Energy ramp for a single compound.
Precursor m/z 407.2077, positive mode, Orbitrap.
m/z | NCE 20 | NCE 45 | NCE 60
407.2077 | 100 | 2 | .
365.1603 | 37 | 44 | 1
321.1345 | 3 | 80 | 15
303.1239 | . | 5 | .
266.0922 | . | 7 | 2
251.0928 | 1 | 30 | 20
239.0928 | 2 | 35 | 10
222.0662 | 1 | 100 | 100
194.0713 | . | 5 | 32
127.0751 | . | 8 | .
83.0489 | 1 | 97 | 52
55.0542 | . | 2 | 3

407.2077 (C23H27N4O3+) is most intense at low collision energy but is overtaken by 222.0662 (C13H8N3O+) at high collision energy.
1. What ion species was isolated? [M+H]+
2. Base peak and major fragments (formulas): 365.1603 C20H21N4O3+, 321.1345 C18H17N4O2+, 251.0928 C14H11N4O+, 222.0662 C13H8N3O+, 194.0713 C12H8N3+, 83.0489 C5H7O+
3. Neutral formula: C23H26N4O3
4. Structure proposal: CC(C)n1c(-c2cccc(C(=O)N3CCC4(CC3)OCCO4)c2)nc2cccnc21
